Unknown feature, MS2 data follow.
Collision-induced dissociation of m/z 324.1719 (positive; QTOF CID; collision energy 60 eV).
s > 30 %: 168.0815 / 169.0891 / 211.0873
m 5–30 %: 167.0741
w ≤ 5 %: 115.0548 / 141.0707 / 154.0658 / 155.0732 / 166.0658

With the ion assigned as [M+H]+, the free molecule has mass 324.1719 - 1.0073 = 323.1646.
Formula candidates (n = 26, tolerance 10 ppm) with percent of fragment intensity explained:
C10H23FN7O2P +3.5 ppm, 100%
C19H21N3O2 +3.9 ppm, 100%
C9H19F2N9O2 +5.1 ppm, 99%
C12H18FN9O +8.6 ppm, 99%
Fragment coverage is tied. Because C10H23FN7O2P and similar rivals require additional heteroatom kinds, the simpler C19H21N3O2 is chosen (+3.9 ppm; RDBE 11).
Identify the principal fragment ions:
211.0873 C13H11N2O+, loss of C6H11NO
169.0891 C12H11N+, loss of C7H11N2O2
168.0815 C12H10N+, loss of C7H12N2O2
167.0741 C12H9N+, loss of C7H13N2O2
155.0732 C11H9N+, loss of C8H13N2O2
154.0658 C11H8N+, loss of C8H14N2O2
Assigned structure CN1CCCC(C(=O)NCc2ccc(-c3cccnc3)cc2)C1=O; molecular formula C19H21N3O2.
